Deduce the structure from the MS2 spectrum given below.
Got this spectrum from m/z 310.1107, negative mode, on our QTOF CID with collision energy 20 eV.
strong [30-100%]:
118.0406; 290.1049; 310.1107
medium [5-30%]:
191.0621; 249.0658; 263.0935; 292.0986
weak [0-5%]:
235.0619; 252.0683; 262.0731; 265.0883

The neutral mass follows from [M-H]- as 310.1107 + 1.0073 = 311.1180 Da.
Candidates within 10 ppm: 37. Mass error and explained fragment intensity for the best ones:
C16H14FN5O -0.8 ppm, 100%
C13H15F2N5O2 -4.5 ppm, 92%
C14H19FN3O2P -6.2 ppm, 86%
C15H19ClFN3O -6.7 ppm, 86%
Of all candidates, C16H14FN5O explains the product ions best (-0.8 ppm, RDBE 12).
Diagnostic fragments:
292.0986 C16H11FN5-, loss of water (H2O)
290.1049 C16H12N5O-, loss of hydrogen fluoride (FH)
263.0935 C15H11N4O-, loss of CH2FN
191.0621 C10H8FN2O-, loss of C6H5N3
118.0406 C6H4N3-, loss of C10H9FN2O
Substructure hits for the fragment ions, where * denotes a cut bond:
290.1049 *c1cccc(NC2CC2)c1NC(=O)c1cnn2ncccc12
191.0621 *C(=O)Nc1c(F)cccc1NC1CC1
118.0406 *c1cnn2ncccc12
Best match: O=C(Nc1c(F)cccc1NC1CC1)c1cnn2ncccc12 [C16H14FN5O]
